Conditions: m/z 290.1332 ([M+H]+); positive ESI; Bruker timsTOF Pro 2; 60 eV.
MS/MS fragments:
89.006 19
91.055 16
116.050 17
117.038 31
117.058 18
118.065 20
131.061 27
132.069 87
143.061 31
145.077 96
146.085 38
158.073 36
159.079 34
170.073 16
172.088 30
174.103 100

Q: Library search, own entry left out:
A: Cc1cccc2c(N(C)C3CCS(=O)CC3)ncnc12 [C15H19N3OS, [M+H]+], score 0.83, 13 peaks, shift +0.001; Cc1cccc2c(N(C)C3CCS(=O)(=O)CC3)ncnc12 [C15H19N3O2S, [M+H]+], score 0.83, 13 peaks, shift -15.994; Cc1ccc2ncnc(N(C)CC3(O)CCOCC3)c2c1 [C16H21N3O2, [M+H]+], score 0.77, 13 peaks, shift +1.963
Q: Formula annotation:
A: C15H19N3OS
Q: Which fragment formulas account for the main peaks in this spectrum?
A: 174.103 C10H12N3+, 158.073 C9H8N3+, 145.077 C9H9N2+
Q: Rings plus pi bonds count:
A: 8
Q: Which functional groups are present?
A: benzene ring; pyrimidine
Q: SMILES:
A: Cc1cccc2ncnc(N(C)C3CCS(=O)CC3)c12
